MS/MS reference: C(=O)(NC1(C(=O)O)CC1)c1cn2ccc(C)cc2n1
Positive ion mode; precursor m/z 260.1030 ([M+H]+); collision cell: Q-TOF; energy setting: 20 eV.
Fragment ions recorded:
159.0557 <100> C9H7N2O+
177.0668 <17>
214.0982 <51> C12H12N3O+
242.0935 <21> C13H12N3O2+
260.1035 <37> C13H14N3O3+
CCS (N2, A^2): 160.7
